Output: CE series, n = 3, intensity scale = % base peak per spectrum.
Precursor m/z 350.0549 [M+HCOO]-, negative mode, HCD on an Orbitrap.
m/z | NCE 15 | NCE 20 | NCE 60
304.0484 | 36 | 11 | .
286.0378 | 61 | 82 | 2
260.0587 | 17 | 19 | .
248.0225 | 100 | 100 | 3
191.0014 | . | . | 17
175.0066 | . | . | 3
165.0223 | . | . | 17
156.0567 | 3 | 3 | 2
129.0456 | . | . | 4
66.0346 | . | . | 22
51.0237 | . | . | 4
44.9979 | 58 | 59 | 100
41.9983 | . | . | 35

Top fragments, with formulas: 304.0484 C14H11ClN3O3-; 286.0378 C14H9ClN3O2-; 260.0587 C13H11ClN3O-; 248.0225 C11H7ClN3O2-; 191.0014 C9H4ClN2O-; 165.0223 C8H6ClN2-; 66.0346 C4H4N-; 41.9983 CNO-. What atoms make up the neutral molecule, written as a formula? C14H12ClN3O3. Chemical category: Organoheterocyclic compounds > Azolidines > Imidazolidines. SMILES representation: Cc1c(N2C(=O)C3C(O)CCN3C2=O)ccc(C#N)c1Cl.
